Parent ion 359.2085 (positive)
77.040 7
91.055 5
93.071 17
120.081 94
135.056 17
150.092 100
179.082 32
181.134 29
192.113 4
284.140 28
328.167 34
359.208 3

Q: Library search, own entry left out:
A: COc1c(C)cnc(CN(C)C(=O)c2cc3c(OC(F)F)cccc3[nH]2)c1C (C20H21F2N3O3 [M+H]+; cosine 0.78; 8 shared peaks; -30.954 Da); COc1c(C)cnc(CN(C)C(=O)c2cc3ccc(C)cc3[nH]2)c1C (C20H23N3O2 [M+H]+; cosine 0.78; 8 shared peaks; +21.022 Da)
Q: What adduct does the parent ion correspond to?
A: [M+H]+
Q: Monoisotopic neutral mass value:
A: 358.2005
Q: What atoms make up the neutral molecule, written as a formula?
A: C19H26N4O3
Q: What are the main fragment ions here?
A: 328.167 C18H22N3O3+, 284.140 C16H18N3O2+, 181.134 C10H17N2O+, 179.082 C9H11N2O2+, 150.092 C9H12NO+, 135.056 C7H7N2O+, 120.081 C8H10N+, 91.055 C7H7+
Q: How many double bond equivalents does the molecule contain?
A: 9
Q: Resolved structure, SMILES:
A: O=C(c1n[nH]c2c1CC(C)OC2C)N(C)Cc1ncc(C)c(OC)c1C
Q: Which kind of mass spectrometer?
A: Bruker timsTOF Pro 2
Q: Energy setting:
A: 40 eV
Q: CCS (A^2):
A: 192.6
